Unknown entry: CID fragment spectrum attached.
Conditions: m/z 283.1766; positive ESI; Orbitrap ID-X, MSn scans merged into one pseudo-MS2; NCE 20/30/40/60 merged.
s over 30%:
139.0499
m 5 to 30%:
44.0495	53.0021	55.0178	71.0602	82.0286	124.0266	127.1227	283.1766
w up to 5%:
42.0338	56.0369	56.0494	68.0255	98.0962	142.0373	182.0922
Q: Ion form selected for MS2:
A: [M+H]+
Q: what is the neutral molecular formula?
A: C13H22N4O3
Q: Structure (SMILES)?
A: COc1nn(C)cc1C(=O)N1CCN(CC(C)O)CC1
